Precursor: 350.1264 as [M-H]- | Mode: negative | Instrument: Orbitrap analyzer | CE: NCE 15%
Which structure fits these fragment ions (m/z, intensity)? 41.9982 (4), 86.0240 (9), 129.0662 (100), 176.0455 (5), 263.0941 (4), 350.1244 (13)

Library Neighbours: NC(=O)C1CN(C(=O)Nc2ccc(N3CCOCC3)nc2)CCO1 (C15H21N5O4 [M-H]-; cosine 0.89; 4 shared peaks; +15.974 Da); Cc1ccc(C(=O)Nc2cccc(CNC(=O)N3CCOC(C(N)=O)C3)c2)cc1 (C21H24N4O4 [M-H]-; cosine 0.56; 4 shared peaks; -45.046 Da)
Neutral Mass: 351.1350
Formula: C17H22ClN3O3
Fragments: 263.0941 C14H16ClN2O-, 129.0662 C5H9N2O2-, 86.0240 C3H4NO2-, 41.9982 CNO-
Smiles: NC(=O)C1CN(C(=O)NCC2(c3ccc(Cl)cc3)CCC2)CCO1
